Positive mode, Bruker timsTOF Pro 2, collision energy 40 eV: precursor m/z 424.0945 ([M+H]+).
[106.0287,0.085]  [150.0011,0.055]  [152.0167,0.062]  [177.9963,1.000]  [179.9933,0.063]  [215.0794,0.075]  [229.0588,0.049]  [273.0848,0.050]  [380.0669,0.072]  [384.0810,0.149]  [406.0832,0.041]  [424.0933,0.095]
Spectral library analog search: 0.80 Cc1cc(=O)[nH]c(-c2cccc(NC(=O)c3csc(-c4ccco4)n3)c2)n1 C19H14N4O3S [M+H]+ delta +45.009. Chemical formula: C19H16F3N3O3S. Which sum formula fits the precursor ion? C19H17F3N3O3S+. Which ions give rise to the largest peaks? 384.0810 C19H15FN3O3S+; 380.0669 C17H13F3N3O2S+; 215.0794 C10H10F3N2+; 152.0167 C7H6NOS+; 150.0011 C7H4NOS+. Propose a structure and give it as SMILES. O=C(Nc1ccc(N2CCOCC2)cc1C(F)(F)F)c1csc(-c2ccco2)n1. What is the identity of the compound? 2-(furan-2-yl)-N-[4-(morpholin-4-yl)-2-(trifluoromethyl)phenyl]-1,3-thiazole-4-carboxamide.
